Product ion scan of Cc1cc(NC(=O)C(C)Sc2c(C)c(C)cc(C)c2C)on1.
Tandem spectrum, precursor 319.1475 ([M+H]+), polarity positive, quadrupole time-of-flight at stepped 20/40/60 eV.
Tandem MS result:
Mass,Abund
82.029,13
91.054,4
99.056,100
105.070,7
119.086,16
121.101,3
133.101,10
134.109,14
145.101,4
147.117,9
163.058,5
164.065,5
165.073,6
178.081,7
193.105,42
319.148,5
